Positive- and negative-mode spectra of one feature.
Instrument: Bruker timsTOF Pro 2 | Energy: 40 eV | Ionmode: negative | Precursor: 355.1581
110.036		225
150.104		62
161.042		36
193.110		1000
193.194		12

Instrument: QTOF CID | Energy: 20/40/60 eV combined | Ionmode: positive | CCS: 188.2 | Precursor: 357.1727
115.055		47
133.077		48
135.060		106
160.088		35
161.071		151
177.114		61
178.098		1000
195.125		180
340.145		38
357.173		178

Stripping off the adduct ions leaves 356.1654 from 355.1581 as [M-H]-; 356.1654 from 357.1727 as [M+H]+.
formula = C19H21FN4O2
fragments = from the [M+H]+ precursor, 340.145 C19H19FN3O2+, 161.071 C9H9N2O+, 135.060 C9H8F+
smiles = C1CCC(c2[nH]ncc2C(N)=O)N(C(=O)CC=Cc2cccc(F)c2)C1
name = 5-{1-[4-(3-fluorophenyl)but-3-enoyl]piperidin-2-yl}-1H-pyrazole-4-carboxamide
